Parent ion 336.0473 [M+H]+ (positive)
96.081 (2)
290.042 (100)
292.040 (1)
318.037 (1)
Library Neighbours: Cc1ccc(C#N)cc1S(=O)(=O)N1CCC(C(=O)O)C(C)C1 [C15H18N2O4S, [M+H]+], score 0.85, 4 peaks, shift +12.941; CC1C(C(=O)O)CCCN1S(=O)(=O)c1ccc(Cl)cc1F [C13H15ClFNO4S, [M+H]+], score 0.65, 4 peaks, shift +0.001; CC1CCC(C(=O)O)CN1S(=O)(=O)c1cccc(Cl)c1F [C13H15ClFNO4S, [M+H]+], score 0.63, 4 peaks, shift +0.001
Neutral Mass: 335.0394
Formula: C13H15ClFNO4S
Fragments: 290.042 C12H14ClFNO2S+
Groups: carboxylic acid; sulfonamide; benzene ring; piperidine; aryl fluoride; aryl chloride
Smiles: CC1(C(=O)O)CCCN(S(=O)(=O)c2cc(F)ccc2Cl)C1
Instrument: Bruker timsTOF Pro 2
Collision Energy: 20 eV
Ccs: 163.1
